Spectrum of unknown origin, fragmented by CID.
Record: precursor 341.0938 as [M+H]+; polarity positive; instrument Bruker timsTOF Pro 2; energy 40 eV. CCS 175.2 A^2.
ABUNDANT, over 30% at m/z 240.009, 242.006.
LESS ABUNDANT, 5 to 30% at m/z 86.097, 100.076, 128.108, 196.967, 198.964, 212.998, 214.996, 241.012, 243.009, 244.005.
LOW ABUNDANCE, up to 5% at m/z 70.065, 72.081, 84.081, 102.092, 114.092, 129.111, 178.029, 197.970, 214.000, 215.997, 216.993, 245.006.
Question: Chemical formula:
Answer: C15H18Cl2N4O
Question: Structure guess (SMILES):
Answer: Clc1cc2ncc(NCCN3CCCOCC3)nc2cc1Cl
